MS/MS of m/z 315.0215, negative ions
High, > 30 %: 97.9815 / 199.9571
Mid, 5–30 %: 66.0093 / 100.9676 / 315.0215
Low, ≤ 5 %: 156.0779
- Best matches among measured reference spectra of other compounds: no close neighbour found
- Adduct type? [M-H]-
- Candidate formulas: C11H10F5O3P (0.0 ppm), C10H7ClF2N6O2 (+0.2 ppm), C19H9O3P (-0.5 ppm), C8H11F3N4O2S2 (+3.9 ppm); 44 CHNOPSFCl formulas within 5 ppm
- Formula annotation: C8H11F3N4O2S2
- Assign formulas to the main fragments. 199.9571 C3HF3N3S2-, 100.9676 CF3S-, 97.9815 C2N3S-
- SMILES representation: CC(CO)CNC(=O)Nc1nnc(SC(F)(F)F)s1
- Instrument: Orbitrap ID-X
- Which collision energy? 20% (normalized)
